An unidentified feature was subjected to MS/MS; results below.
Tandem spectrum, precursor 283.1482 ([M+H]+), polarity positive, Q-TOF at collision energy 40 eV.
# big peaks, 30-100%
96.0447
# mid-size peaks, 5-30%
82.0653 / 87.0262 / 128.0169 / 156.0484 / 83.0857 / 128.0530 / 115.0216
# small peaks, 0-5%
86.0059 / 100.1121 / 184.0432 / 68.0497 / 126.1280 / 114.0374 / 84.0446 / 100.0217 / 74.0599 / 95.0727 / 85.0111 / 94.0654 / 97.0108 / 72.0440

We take [M+H]+, so the intact neutral weighs 283.1482 - 1.0073 = 282.1409 Da.
Candidates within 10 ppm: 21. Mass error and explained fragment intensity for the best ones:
C9H17F3N6O -2.4 ppm, 68%
C14H22N2O2S +2.6 ppm, 99%
C9H23ClN6S +5.6 ppm, 38%
C7H19FN8OS +8.0 ppm, 97%
The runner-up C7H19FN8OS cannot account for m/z 126.1280, which C14H22N2O2S explains as C8H16N+.
Fragment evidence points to C14H22N2O2S; deviation +2.6 ppm, 5 rings plus double bonds.
Explaining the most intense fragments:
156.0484 C7H10NOS+, loss of C7H13NO
128.0530 C6H10NS+, loss of C8H13NO2
128.0169 C5H6NOS+, loss of C9H17NO
115.0216 C5H7OS+, loss of C9H16N2O
96.0447 C5H6NO+, loss of C9H17NOS
87.0262 C4H7S+, loss of C10H16N2O2
86.0059 C3H4NS+, loss of C11H19NO2
83.0857 C6H11+, loss of C8H12N2O2S
82.0653 C5H8N+, loss of C9H15NO2S
Q: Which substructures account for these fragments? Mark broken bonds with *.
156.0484 *C(C)SCc1cc(C)no1
128.0169 *SCc1cc(C)no1
96.0447 *Cc1cc(C)no1
83.0857 *C1CCCCC1
These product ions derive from Cc1cc(CSC(C)C(=O)NC2CCCCC2)on1, molecular formula C14H22N2O2S.
